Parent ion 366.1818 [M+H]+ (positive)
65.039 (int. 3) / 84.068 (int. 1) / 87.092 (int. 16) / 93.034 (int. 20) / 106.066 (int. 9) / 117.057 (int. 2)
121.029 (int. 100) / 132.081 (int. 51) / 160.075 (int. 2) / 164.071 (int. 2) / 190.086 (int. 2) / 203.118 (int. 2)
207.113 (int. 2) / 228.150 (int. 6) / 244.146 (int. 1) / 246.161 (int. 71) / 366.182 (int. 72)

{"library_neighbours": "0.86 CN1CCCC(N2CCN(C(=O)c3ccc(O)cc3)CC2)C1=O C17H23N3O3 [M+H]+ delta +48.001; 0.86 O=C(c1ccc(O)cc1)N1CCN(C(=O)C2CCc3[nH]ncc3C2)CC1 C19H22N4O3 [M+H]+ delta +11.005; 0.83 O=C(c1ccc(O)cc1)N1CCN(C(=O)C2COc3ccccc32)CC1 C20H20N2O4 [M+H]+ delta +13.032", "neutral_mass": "365.1739", "candidate_formulas": "C21H23N3O3 (+1.6 ppm), C13H27N5O5S (+3.4 ppm), C16H29F2N3S2 (-7.0 ppm), C15H28ClN3O5 (+7.6 ppm); 55 CHNOPSFCl formulas within 10 ppm", "formula": "C21H23N3O3", "smiles": "O=C1Nc2ccccc2CCC1N1CCN(C(=O)c2ccc(O)cc2)CC1", "instrument": "Bruker timsTOF Pro 2", "collision_energy": "20/40/60 eV combined", "ccs": "193.4"}
